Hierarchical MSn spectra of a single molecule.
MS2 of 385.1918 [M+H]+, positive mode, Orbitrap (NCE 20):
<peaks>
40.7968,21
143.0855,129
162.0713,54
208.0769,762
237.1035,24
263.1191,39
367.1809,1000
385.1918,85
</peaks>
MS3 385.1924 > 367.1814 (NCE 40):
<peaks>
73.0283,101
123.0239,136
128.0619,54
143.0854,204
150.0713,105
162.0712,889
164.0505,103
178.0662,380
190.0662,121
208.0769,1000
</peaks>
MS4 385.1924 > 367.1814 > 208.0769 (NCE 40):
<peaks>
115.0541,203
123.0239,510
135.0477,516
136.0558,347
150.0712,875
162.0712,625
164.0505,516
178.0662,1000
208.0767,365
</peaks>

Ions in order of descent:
C22H26FN2O3+ -(H2O)-> C22H24FN2O2+ -(C11H13N)-> C11H11FNO2+
1. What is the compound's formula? C22H25FN2O3
2. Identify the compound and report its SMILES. O=C(NCC1(C(O)c2ccccc2)CC1)c1cc(F)ccc1N1CCOCC1
